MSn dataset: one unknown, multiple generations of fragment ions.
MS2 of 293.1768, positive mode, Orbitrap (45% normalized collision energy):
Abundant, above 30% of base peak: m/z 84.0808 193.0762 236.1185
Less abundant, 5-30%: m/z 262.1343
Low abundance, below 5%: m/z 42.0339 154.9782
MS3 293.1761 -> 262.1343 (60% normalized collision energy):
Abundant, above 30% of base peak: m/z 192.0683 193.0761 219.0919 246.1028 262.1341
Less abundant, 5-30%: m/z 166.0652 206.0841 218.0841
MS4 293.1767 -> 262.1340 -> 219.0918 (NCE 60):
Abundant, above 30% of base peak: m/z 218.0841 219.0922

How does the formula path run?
C18H21N4+ -(CH5N)-> C17H16N3+ -(C2H5N)-> C15H11N2+
{"adduct": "[M+H]+", "formula": "C18H20N4", "class": "Dibenzodiazepines", "name": "Deschloroclozapine", "smiles": "c1cccc2c1Nc1ccccc1N=C2N1CCN(C)CC1"}
